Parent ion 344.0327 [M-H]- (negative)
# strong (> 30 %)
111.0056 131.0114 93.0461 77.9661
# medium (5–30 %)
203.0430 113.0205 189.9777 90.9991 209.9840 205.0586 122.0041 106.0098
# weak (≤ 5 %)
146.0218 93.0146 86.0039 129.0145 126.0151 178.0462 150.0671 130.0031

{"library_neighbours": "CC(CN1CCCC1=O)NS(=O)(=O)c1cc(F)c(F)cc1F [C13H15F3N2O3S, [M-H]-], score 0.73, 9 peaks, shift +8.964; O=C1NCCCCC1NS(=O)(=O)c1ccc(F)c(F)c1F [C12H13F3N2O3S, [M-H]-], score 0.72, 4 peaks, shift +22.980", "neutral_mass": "345.0395", "formula": "C13H10F3N3O3S", "fragments": "131.0114 C6H2F3-; 113.0205 C6H3F2-; 111.0056 C6HF2-; 93.0461 C5H5N2-; 77.9661 NO2S-", "smiles": "O=C(CNS(=O)(=O)c1cc(F)c(F)cc1F)Nc1cccnc1", "instrument": "Bruker timsTOF Pro 2", "collision_energy": "60 eV", "ccs": "169.0"}
